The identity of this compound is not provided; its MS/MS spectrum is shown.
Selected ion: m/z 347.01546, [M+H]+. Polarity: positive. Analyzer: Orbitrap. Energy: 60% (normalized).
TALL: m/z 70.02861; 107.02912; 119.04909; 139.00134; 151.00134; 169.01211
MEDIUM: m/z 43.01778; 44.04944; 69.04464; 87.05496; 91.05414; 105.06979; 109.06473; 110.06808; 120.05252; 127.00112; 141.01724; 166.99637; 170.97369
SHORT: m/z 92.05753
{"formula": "C12H11FN2O5S2", "smiles": "NC(=O)CC(NS(=O)(=O)c1cc2cc(F)ccc2s1)C(=O)O"}
